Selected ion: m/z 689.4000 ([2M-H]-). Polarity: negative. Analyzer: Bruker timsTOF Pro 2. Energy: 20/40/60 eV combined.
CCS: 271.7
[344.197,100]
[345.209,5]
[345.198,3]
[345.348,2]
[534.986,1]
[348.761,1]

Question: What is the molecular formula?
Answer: C19H27N3O3
Question: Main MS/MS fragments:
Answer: 344.197 C19H26N3O3-
